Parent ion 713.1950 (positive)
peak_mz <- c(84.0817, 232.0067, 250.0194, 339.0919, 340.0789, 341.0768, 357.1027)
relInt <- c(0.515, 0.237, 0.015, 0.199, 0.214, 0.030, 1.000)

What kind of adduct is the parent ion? [2M+H]+. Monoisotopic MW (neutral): 356.0943. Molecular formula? C17H16N4O3S. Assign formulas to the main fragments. 84.0817 C5H10N+. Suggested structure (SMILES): NC1(c2noc(-c3csc(-c4ccc5c(c4)OCO5)n3)n2)CCCC1. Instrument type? Bruker timsTOF Pro 2. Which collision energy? 20/40/60 eV combined. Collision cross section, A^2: 262.5.
